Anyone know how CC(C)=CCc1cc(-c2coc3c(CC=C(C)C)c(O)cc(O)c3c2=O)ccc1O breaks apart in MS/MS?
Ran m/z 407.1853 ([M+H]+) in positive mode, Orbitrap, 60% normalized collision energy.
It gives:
295.0604 100 C17H11O5+
131.0492 78
283.0604 54 C16H11O5+
69.0699 22 C5H9+
165.0185 16
267.0654 11 C16H11O4+
103.0543 9
195.0291 8
183.0291 7
121.0285 6
177.0187 4 C9H5O4+
239.0705 4 C15H11O3+
296.0682 4 C17H12O5+
141.0184 3
351.1230 3 C21H19O5+
119.0493 3
278.0579 3 C17H10O4+
255.0654 3 C15H11O4+
211.0757 3 C14H11O2+
309.0761 2
